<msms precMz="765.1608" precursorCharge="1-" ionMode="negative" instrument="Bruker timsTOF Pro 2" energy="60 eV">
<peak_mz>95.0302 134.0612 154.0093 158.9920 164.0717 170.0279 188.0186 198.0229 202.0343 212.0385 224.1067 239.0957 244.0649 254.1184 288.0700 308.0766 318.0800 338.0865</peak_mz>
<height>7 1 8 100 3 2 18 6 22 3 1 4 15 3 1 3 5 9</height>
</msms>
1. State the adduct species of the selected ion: [2M-H]-
2. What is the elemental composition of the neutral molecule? C17H18FNO6S
3. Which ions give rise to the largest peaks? 202.0343 C8H9FNO2S-, 188.0186 C7H7FNO2S-, 158.9920 C6H4FO2S-
4. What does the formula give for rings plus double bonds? 9
5. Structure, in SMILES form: COc1ccc(CN(C)S(=O)(=O)c2ccc(F)c(C(=O)O)c2)cc1OC
